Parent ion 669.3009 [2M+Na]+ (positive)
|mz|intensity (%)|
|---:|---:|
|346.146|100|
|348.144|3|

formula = C17H25NO3S
precursor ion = C34H50N2NaO6S2+
fragments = 346.146 C17H25NNaO3S+
rdbe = 6
instrument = Bruker timsTOF Pro 2
collision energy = stepped 20/40/60 eV
ccs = 249.6
